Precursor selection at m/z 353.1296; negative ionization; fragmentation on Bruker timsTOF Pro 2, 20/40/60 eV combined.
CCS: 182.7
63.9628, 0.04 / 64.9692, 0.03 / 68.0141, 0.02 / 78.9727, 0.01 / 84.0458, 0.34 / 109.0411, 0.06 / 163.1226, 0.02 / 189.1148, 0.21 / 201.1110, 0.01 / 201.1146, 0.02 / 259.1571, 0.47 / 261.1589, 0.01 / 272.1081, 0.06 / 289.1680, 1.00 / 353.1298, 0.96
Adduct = [M-H]-
Candidate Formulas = C12H23FN4O5S (-1.2 ppm), C15H22N4O4S (+2.0 ppm), C13H24FN2O6P (+3.6 ppm), C16H23N2O5P (+6.8 ppm); 75 CHNOPSFCl formulas within 10 ppm
Formula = C15H22N4O4S
Smiles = c1conc1CS(=O)(=O)NCC1CCOC1c1c(C)nn(C)c1C
Name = 1-(1,2-oxazol-3-yl)-N-{[(2S,3R)-2-(1,3,5-trimethyl-1H-pyrazol-4-yl)oxolan-3-yl]methyl}methanesulfonamide
